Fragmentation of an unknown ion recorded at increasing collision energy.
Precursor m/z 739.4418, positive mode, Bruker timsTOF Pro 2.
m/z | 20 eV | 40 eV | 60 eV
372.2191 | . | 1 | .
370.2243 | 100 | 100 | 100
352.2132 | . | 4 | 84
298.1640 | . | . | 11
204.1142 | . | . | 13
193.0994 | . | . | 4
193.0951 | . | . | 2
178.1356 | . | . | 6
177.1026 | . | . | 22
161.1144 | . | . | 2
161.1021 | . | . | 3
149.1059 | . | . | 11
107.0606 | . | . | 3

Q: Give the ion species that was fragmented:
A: [2M+H]+
Q: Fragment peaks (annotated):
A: 370.2243 C20H28N5O2+, 352.2132 C20H26N5O+, 204.1142 C11H14N3O+, 177.1026 C10H13N2O+, 149.1059 C9H13N2+
Q: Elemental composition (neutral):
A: C20H27N5O2
Q: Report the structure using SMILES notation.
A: c12c(nn(C)c1C(=O)N1CCc3c(ncn3C3CCC3)C1)C(C)OC(C)C2
